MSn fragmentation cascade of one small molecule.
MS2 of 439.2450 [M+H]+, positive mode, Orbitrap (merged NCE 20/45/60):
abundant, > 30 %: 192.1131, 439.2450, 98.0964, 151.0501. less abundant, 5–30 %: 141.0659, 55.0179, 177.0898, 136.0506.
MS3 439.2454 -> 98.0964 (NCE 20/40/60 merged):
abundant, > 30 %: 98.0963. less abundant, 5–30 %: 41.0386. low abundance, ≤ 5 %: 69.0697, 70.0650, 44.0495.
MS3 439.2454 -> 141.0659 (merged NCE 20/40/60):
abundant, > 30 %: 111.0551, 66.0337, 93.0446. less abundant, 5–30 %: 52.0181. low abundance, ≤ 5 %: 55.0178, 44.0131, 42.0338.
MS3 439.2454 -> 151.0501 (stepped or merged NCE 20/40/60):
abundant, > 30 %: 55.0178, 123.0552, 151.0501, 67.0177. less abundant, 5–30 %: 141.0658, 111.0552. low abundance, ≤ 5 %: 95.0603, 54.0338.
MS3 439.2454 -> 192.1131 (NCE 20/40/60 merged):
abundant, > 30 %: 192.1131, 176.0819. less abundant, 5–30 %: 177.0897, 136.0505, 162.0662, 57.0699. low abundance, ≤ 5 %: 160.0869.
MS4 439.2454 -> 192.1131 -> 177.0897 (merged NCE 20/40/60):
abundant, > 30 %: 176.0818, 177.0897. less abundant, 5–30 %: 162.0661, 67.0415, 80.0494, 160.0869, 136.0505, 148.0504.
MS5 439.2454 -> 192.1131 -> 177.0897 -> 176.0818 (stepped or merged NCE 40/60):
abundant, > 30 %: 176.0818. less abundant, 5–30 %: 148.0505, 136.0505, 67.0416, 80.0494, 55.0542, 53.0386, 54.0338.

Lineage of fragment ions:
C23H31N6O3+ -(C17H19N5O3)-> C6H12N+
C23H31N6O3+ -(C16H24N4O)-> C7H7N2O2+
C23H31N6O3+ -(C13H17N3O2)-> C10H14N3O+ -(CH3)-> C9H11N3O+ -(H)-> C9H10N3O+
formula: C23H30N6O3
smiles: Cc1cc(=O)n(CC(=O)N2CCC(COc3ccc4nc(C(C)(C)C)cn4n3)CC2)cn1
